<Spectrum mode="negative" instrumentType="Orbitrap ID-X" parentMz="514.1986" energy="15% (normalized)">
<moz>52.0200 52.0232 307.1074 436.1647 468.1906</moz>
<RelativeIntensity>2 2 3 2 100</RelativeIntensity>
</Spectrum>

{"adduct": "[M+HCOO]-", "formula": "C28H27N3O4", "precursor_ion": "C29H28N3O6-", "neutral_losses": "CH2O2 (formic acid from the adduct) to 468.1906", "groups": "ester; amide; methoxy; benzene ring; indole", "smiles": "COC(=O)C(Cc1ccccc1)NC(=O)C(Cc1c[nH]c2ccccc12)NC(=O)c1ccccc1"}
